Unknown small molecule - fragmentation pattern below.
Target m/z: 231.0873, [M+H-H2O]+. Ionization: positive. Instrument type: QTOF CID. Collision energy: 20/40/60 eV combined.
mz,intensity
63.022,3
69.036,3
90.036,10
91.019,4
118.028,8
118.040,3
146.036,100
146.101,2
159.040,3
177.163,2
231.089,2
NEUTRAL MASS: 248.0909
FORMULA: C11H12N4O3
GROUPS: carboxylic acid; amide; benzene ring
SMILES: CC(CNC(=O)c1ccc2[nH]nnc2c1)C(=O)O
NAME: 3-[(1H-1,2,3-benzotriazol-5-yl)formamido]-2-methylpropanoic acid
